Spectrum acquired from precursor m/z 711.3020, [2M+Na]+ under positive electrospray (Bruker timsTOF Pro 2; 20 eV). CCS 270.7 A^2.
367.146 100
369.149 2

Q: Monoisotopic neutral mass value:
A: 344.1558
Q: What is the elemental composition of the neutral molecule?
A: C19H24N2O2S
